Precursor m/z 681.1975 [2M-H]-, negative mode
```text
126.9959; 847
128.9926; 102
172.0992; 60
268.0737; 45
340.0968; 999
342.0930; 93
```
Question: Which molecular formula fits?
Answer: C16H20ClNO5
Question: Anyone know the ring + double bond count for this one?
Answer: 7
Question: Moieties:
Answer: carboxylic acid; amide; benzene ring; aryl chloride
Question: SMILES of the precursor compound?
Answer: O=C(O)CCN(C(=O)COc1ccccc1Cl)C1CCOCC1
Question: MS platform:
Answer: Bruker timsTOF Pro 2
Question: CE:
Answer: stepped 20/40/60 eV
Question: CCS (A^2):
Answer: 253.2
